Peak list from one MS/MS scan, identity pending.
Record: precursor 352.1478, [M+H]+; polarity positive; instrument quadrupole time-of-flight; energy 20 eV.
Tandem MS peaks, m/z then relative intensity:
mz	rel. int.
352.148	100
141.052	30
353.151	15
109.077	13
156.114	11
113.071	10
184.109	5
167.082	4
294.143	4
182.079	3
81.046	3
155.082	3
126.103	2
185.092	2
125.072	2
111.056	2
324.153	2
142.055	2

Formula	C17H19F2N3O3
Smiles	CC(C(=O)N1CC(OCc2nc(CC)no2)C1)c1c(F)cccc1F
